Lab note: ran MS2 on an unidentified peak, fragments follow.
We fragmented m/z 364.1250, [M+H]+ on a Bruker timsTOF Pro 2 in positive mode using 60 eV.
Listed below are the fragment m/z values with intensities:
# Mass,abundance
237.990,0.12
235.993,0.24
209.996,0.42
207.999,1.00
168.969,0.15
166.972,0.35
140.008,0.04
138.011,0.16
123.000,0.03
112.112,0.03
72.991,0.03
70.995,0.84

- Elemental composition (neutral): C18H22ClN3OS
- Give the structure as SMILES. Clc1cccc(-c2nc(C)c(C(=O)N3CCCC(C(C)N)C3)s2)c1
